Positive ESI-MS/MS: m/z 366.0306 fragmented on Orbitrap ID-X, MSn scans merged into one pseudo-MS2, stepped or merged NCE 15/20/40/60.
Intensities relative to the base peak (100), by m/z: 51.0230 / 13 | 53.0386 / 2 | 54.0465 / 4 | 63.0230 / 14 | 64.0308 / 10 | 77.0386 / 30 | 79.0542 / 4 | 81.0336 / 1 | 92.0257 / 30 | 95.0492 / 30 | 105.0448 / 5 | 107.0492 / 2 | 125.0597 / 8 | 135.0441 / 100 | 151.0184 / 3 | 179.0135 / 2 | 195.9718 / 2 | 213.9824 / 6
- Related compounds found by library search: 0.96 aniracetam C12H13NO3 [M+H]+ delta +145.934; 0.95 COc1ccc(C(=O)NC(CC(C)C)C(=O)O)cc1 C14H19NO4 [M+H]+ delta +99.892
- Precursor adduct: [M+H]+
- Elemental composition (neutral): C17H13Cl2NO4
- What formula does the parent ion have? C17H14Cl2NO4+
- What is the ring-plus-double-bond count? 11
- Which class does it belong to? Carbonyl compounds
- In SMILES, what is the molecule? COc1ccc(C(=O)CC2(O)C(=O)Nc3c(Cl)ccc(Cl)c32)cc1
- Name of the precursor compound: YK-4-279
